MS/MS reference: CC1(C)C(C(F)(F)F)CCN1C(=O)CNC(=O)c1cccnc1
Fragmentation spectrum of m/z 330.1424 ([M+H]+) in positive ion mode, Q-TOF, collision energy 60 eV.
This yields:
**LARGE [30-100%]** 78.0342,79.0420,80.0498,107.0609,135.0559
**MEDIUM [5-30%]** 105.0447,106.0293,108.0447,117.0450,128.0872
**SMALL [0-5%]** 92.0496,111.0612,134.0479
